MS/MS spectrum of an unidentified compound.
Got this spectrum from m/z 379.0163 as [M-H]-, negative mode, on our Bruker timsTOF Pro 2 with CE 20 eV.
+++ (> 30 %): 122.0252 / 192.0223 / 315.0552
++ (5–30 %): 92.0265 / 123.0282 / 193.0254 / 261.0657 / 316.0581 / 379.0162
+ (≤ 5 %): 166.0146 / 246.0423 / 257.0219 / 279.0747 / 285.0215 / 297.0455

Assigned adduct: [M-H]-. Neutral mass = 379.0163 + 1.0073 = 380.0236 Da.
Of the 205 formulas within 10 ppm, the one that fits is C16H13ClN2O5S (+0.5 ppm, RDBE 11).
Candidate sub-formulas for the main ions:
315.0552 C16H12ClN2O3-, loss of sulfur dioxide (O2S)
261.0657 C16H9N2O2-, loss of ClH3O3S
192.0223 C10H7ClNO-, loss of C6H5NO4S
122.0252 C6H4NO2-, loss of C10H8ClNO3S
Formula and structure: C16H13ClN2O5S; O=S1(=O)CC(N(C)C(=O)c2cccc([N+](=O)[O-])c2)c2cc(Cl)ccc21
